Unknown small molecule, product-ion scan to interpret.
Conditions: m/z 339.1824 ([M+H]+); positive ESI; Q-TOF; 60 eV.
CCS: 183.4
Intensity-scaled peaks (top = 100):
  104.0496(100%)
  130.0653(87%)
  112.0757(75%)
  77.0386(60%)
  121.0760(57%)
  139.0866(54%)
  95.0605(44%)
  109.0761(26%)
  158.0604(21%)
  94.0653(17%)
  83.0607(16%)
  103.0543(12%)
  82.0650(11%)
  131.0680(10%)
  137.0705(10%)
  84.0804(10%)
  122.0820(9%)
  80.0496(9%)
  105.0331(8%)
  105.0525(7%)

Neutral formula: C19H22N4O2
Structure, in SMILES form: Cc1cnn(CC2CN(Cc3cc(-c4ccccc4)no3)CCO2)c1
Name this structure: 2-[(4-methyl-1H-pyrazol-1-yl)methyl]-4-[(3-phenyl-1,2-oxazol-5-yl)methyl]morpholine
